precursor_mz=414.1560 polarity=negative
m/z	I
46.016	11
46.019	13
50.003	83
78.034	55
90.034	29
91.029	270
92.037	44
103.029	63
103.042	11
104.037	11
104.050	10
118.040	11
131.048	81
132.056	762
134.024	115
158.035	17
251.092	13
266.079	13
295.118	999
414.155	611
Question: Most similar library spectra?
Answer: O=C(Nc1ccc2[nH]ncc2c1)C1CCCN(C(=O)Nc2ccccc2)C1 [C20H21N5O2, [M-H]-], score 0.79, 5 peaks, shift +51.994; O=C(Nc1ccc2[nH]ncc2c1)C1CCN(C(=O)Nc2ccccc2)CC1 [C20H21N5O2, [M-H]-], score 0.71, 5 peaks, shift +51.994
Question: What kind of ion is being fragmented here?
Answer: [M-H]-
Question: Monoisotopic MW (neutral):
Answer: 415.1644
Question: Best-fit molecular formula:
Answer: C23H21N5O3
Question: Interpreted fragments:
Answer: 295.118 C16H15N4O2-; 134.024 C7H4NO2-; 132.056 C7H6N3-
Question: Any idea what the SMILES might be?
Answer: CCOc1ccc(NC(=O)Cc2nnc3ccc(C(=O)Nc4ccccc4)cn23)cc1
Question: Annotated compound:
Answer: 3-{[(4-ETHOXYPHENYL)CARBAMOYL]METHYL}-N-PHENYL-[1,2,4]TRIAZOLO[4,3-A]PYRIDINE-6-CARBOXAMIDE
Question: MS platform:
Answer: Orbitrap ID-X
Question: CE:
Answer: stepped or merged NCE 20/30/60
